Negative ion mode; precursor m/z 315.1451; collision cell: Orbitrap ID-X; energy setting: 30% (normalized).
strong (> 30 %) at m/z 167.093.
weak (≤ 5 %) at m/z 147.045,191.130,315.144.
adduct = [M-H]-
candidate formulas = C9H25FN6OS2 (+2.7 ppm), C16H20N4O3 (-3.7 ppm), C9H25N4O6P (+3.8 ppm); 21 CHNOPSFCl formulas within 5 ppm
formula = C16H20N4O3
groups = amide, phenol, benzene ring, piperidine
smiles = Cc1ccc(CC(=O)N2CCCC(c3n[nH]c(=O)[nH]3)C2)cc1O
